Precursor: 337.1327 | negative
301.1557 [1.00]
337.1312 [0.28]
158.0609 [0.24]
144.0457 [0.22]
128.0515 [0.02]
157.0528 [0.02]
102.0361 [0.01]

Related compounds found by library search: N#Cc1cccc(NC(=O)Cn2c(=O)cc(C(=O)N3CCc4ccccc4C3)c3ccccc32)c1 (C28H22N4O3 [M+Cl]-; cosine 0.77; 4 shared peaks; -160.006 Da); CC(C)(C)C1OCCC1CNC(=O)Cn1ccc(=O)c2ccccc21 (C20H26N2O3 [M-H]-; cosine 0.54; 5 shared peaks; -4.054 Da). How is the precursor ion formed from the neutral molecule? [M+Cl]-. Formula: C17H22N2O3. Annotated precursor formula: C17H22ClN2O3-. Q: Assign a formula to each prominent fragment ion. 301.1557 C17H21N2O3-; 158.0609 C10H8NO-; 144.0457 C9H6NO-. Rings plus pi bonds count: 8. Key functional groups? amide; alcohol; benzene ring; pyridine. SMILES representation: CC(C)(O)C(C)(C)NC(=O)Cn1ccc(=O)c2ccccc21. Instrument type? Bruker timsTOF Pro 2. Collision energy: 20/40/60 eV combined. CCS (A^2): 263.6.
